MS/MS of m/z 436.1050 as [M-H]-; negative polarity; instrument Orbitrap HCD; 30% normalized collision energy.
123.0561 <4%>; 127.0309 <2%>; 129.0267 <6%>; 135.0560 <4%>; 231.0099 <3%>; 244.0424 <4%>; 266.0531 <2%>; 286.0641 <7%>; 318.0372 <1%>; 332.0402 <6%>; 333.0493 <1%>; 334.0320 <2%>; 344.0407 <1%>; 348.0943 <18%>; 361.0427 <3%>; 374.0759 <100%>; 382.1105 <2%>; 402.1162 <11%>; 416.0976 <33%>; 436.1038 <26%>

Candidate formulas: C16H24F5NO3S2 (+1.1 ppm), C19H18F3N5O2S (-2.4 ppm), C13H23ClF3N5O4S (+2.6 ppm), C17H17F6N5S (+3.2 ppm); 120 CHNOPSFCl formulas within 5 ppm. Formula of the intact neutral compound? C19H18F3N5O2S. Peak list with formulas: 416.0976 C19H16F2N5O2S-; 402.1162 C19H15F3N5O2-; 374.0759 C18H14F2N3O2S-. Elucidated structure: CC1OCC2(c3cc(NC(=O)c4cnc(C(F)F)cn4)ccc3F)N=C(N)SCC12. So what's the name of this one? Elenbecestat.
